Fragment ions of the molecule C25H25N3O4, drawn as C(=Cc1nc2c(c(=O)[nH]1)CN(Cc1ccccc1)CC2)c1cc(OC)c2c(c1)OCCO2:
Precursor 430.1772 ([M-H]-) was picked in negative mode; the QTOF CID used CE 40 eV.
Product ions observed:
strong (>30%): 296.0671 310.0831 [C16H12N3O4-] 311.0973 338.1148 [C18H16N3O4-] 402.1461 [C23H20N3O4-] 430.1777 [C25H24N3O4-]
medium (5-30%): 268.0724 312.0960 [C16H14N3O4-] 387.1222 [C22H17N3O4-] 415.1529 [C24H21N3O4-]
Ion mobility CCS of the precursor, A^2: 227.5
